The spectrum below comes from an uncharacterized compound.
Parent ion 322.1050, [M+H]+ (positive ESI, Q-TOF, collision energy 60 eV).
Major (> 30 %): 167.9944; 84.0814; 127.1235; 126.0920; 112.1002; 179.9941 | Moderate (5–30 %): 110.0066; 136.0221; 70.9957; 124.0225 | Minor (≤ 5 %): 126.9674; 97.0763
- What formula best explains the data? C15H19N3OS2
- Suggested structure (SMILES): c1(-c2ncc(CN3CCN(C)C(=O)C3(C)C)s2)cccs1
